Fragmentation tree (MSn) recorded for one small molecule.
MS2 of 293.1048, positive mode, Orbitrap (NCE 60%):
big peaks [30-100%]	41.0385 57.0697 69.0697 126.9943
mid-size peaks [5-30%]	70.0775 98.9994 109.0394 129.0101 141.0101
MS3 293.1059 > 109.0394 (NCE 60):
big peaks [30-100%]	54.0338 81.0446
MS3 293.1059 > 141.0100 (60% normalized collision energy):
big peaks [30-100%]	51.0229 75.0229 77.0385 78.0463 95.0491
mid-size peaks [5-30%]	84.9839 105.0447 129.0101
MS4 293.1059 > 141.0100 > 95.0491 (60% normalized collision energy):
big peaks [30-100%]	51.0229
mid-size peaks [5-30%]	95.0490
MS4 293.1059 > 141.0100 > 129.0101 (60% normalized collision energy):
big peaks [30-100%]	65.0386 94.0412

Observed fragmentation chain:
C15H18ClN2O2+ -(C10H13ClO)-> C5H5N2O+
C15H18ClN2O2+ -(C8H12N2O)-> C7H6ClO+ -(C)-> C6H6ClO+
- Anyone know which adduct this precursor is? [M+H]+
- Identify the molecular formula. C15H17ClN2O2
- What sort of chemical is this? Benzenoids > Phenol ethers
- Connectivity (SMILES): CC(C)(C)C(=O)C(Oc1ccc(Cl)cc1)n1ccnc1
- Which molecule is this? Climbazole
